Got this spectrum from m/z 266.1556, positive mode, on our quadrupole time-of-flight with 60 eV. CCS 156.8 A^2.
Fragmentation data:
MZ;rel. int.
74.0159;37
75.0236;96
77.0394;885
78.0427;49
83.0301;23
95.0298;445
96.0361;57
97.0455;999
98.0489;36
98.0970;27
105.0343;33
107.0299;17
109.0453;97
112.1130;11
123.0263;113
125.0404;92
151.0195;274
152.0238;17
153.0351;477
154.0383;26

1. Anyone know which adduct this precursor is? [M+H]+
2. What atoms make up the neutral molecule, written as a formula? C15H20FNO2
3. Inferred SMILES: CC1CCN(Cc2ccc(F)cc2C(=O)O)C(C)C1
